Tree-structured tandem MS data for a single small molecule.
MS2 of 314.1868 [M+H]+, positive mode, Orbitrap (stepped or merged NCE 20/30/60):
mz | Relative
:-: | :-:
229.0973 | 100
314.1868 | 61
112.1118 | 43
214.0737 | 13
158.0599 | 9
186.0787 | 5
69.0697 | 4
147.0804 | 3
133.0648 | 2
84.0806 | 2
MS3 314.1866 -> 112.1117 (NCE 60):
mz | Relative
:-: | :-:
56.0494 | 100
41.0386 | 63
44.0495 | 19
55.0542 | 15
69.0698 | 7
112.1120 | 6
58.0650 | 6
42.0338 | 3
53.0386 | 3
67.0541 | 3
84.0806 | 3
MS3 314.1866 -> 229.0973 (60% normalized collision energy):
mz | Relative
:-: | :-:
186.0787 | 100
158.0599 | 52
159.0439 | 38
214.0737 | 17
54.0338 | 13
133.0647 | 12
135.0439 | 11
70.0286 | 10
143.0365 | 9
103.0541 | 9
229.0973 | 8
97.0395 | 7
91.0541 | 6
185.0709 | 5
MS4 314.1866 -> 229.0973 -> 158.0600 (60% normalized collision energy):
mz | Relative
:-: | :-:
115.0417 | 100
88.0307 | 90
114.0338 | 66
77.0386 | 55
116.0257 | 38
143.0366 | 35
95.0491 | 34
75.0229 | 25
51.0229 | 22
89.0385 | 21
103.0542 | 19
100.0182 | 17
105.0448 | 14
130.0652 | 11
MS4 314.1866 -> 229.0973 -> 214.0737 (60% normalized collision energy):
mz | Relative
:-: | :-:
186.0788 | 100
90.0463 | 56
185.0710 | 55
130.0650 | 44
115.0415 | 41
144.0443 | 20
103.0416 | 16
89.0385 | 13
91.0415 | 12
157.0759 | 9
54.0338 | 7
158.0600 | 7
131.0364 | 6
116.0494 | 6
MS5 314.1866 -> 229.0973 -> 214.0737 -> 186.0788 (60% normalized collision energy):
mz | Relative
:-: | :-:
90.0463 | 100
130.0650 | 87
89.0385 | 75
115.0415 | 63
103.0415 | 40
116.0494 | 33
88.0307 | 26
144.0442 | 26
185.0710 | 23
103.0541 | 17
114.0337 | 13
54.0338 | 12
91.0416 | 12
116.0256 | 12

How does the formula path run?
C18H24N3O2+ -(C11H10N2O2)-> C7H14N+
C18H24N3O2+ -(C5H11N)-> C13H13N2O2+ -(CH3)-> C12H10N2O2+ -(CO)-> C11H10N2O+
Question: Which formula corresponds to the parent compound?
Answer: C18H23N3O2
Question: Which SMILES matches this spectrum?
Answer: COc1ccc(-c2cc(=O)n(CCN3CCCCC3)cn2)cc1
